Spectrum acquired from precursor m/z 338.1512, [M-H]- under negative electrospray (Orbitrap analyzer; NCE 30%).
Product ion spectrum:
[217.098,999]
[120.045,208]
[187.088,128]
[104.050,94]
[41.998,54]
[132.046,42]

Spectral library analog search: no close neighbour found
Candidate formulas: C19H21N3O3 (+0.5 ppm), C11H22F5N3O3 (+1.0 ppm), C17H23F2N3S (+1.2 ppm), C16H25ClF3NO (+2.4 ppm); 23 CHNOPSFCl formulas within 5 ppm
Identify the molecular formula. C19H21N3O3
What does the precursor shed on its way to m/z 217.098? C7H7NO
Characteristic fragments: 41.998 = cyanate
Structure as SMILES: O=C(NC(Cc1cccnc1)C(=O)NC1CCOC1)c1ccccc1
